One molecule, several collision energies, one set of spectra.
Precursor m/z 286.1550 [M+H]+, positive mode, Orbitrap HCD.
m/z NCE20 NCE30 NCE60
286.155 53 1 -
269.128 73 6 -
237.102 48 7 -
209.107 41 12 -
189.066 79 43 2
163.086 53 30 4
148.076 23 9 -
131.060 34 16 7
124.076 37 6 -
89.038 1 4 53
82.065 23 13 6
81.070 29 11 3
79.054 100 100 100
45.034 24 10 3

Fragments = 269.128 C16H17N2O2+, 237.102 C15H13N2O+, 209.107 C14H13N2+, 189.066 C10H9N2O2+, 163.086 C9H11N2O+, 131.060 C8H7N2+, 89.038 C7H5+, 82.065 C5H8N+
Formula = C16H19N3O2
Smiles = COCc1ccc(-c2noc(C3CC(N)C4CC34)n2)cc1
